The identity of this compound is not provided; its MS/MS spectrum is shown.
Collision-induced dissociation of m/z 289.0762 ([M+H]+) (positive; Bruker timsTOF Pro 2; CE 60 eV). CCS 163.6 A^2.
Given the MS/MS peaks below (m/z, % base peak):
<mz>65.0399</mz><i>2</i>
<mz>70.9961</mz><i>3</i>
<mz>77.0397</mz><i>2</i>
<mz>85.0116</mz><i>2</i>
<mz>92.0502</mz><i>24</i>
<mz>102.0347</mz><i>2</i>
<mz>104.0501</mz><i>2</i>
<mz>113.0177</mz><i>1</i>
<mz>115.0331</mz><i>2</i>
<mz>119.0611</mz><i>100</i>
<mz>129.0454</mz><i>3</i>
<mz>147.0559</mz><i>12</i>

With [M+H]+ as the ion type, we get M = 289.0762 - 1.0073 = 288.0689.
Elemental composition C13H12N4O2S (+2.9 ppm, RDBE 10), picked from 50 formulas within 10 ppm.
Fragment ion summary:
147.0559 C8H7N2O+, loss of C5H6N2OS
119.0611 C7H7N2+, loss of C6H6N2O2S
92.0502 C6H6N+, loss of C7H7N3O2S
Which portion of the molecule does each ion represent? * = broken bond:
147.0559 *N1CC(=O)Nc2ccccc21
92.0502 *Nc1ccccc1*
So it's CCc1nnsc1C(=O)N1CC(=O)Nc2ccccc21, which fits C13H12N4O2S.
